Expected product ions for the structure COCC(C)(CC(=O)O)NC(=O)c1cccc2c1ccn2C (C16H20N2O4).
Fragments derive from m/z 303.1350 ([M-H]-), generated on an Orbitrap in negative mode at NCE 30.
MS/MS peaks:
m/e | Abundance | label
:--- | :--- | :---
41.9981 | 25 | CNO-
59.0133 | 5 | C2H3O2-
173.0713 | 100 | C10H9N2O-
227.1184 | 7 | C14H15N2O-
271.1082 | 4 | C15H15N2O3-
303.1345 | 12 | C16H19N2O4-
